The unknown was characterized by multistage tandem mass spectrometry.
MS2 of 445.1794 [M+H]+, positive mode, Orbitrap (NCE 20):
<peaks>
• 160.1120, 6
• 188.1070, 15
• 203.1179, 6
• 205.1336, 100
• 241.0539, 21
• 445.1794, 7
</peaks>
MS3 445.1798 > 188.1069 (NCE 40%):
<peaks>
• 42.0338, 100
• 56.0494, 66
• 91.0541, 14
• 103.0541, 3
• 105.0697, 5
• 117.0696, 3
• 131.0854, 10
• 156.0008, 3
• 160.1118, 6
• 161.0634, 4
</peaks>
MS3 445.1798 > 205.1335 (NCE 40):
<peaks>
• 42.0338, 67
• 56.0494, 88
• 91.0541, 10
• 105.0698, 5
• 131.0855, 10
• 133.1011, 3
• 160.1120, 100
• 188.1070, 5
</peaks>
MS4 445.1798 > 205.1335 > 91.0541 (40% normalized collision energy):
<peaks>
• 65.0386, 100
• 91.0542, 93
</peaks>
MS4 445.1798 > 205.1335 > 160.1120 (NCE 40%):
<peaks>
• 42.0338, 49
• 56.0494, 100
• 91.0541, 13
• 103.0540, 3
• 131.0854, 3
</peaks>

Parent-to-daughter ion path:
C23H27ClFN4O2+ -(C11H13ClFN3O)-> C12H14NO+
C23H27ClFN4O2+ -(C11H10ClFN2O)-> C12H17N2O+ -(C5H10N2O)-> C7H7+
C23H27ClFN4O2+ -(C11H10ClFN2O)-> C12H17N2O+ -(CH3NO)-> C11H14N+
FORMULA: C23H26ClFN4O2
SMILES: NC(=O)C1(c2ccccc2)CCN(C(=O)NC2CCN(c3ccc(Cl)c(F)c3)C2)CC1
